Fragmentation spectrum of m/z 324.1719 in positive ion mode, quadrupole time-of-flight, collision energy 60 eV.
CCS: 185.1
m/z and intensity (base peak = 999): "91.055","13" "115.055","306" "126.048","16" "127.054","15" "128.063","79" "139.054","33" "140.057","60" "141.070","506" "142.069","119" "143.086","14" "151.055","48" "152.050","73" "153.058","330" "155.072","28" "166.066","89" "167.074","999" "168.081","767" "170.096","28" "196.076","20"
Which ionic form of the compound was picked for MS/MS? [M+H]+. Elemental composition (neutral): C19H21N3O2. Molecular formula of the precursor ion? C19H22N3O2+. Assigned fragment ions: 168.081 C12H10N+, 167.074 C12H9N+, 166.066 C12H8N+, 153.058 C11H7N+, 152.050 C11H6N+, 151.055 C12H7+, 140.057 C6H8N2O2+, 139.054 C11H7+. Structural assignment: CNC(=O)C1CCCN1C(=O)c1cncc(-c2ccc(C)cc2)c1.
